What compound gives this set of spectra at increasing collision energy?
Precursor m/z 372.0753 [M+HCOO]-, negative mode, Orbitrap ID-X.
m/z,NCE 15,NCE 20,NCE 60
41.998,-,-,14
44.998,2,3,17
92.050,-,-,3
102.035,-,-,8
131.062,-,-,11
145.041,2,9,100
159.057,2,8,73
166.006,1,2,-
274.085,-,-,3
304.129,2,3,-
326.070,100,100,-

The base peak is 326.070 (C17H13ClN3O2-) when the collision energy is low and 145.041 (C8H5N2O-) when it is high.
formula	C17H14ClN3O2
smiles	O=C(Cn1cnc2ccccc2c1=O)NCc1ccc(Cl)cc1
